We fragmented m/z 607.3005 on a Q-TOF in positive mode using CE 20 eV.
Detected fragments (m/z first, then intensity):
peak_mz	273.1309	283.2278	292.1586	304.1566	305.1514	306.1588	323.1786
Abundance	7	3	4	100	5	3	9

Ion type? [2M+H]+
Q: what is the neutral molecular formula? C17H21NO4
Elemental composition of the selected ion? C34H43N2O8+
Which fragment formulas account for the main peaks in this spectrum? 304.1566 C17H22NO4+
Deduced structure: COC1CC(NC(=O)Cc2cccc(C(=O)O)c2)C12CCC2
